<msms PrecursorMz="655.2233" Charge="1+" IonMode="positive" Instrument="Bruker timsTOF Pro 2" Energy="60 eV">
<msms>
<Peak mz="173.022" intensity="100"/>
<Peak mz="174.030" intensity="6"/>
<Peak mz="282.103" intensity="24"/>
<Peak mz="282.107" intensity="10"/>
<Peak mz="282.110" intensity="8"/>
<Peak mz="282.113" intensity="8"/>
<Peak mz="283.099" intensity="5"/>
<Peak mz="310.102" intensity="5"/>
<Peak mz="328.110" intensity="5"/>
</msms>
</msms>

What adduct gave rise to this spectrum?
[2M+H]+
Predicted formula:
C16H16F3NO3
Fragment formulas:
282.110 C15H15F3NO+
Notes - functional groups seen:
carboxylic acid; amide; benzene ring; pyrrolidine; aryl fluoride
Which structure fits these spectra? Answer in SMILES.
O=C(c1ccc(C(F)F)cc1F)N1CCC2(C(=O)O)CCCC12
